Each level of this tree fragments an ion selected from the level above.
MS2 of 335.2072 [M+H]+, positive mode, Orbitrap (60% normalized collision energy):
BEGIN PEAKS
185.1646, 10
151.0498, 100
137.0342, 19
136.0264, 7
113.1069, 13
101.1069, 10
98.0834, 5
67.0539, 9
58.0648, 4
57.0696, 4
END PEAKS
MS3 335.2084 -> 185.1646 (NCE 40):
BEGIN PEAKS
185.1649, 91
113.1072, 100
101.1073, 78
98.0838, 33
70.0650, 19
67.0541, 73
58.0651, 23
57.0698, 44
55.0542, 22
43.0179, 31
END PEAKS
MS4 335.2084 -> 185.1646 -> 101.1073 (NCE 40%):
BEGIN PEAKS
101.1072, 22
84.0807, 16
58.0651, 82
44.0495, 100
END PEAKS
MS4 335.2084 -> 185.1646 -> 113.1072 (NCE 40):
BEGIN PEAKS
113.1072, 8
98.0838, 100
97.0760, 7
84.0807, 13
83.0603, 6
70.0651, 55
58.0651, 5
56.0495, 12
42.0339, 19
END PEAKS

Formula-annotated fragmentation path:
C17H27N4O3+ -(C7H6N2O2)-> C10H21N2O+ -(C5H8O)-> C5H13N2+
C17H27N4O3+ -(C7H6N2O2)-> C10H21N2O+ -(C4H8O)-> C6H13N2+
formula	C17H26N4O3
smiles	COc1cc(NC(=O)N2CCN(C3CCOCC3)CC2C)ccn1
